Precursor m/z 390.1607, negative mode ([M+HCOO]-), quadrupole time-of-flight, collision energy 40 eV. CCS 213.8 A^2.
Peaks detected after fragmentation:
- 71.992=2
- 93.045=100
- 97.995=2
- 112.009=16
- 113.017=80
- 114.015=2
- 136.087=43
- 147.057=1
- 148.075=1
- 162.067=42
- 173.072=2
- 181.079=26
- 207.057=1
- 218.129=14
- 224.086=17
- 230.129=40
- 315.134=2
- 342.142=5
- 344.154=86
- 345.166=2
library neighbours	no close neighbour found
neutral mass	345.1623
formula	C17H23N5OS
fragments	344.154 C17H22N5OS-, 113.017 C4H5N2S-, 93.045 C5H5N2-
smiles	c1sc(N2CCC(C(=O)NCCNc3ccncc3)CC2)nc1C
